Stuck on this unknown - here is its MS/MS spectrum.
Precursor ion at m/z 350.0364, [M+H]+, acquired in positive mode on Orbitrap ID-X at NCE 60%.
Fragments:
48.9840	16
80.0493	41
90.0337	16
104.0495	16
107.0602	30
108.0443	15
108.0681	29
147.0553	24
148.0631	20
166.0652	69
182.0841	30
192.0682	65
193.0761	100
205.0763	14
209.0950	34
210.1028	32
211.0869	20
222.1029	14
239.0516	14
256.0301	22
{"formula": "C15H12ClN3O3S", "groups": "amide; aniline nitrogen; sulfonamide; benzene ring", "smiles": "O=C(CCl)Nc1cccc(NC2=NS(=O)(=O)c3ccccc32)c1"}
